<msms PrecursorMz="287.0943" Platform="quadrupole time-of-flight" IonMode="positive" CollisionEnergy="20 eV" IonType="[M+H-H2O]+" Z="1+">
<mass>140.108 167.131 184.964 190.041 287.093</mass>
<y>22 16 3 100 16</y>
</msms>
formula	C14H13FN4O3
precursor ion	C14H12FN4O2+
fragments	190.041 C9H5FN3O+
groups	carboxylic acid, amide, benzene ring, aryl fluoride
smiles	O=C(NC1CC(C(=O)O)C1)c1ccc(-n2cncn2)c(F)c1
